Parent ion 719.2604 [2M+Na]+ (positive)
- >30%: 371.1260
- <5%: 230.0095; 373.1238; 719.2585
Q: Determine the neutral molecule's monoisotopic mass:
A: 348.1353
Q: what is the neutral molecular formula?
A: C17H21ClN4O2
Q: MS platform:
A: Bruker timsTOF Pro 2
Q: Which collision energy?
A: stepped 20/40/60 eV
Q: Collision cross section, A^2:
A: 263.0
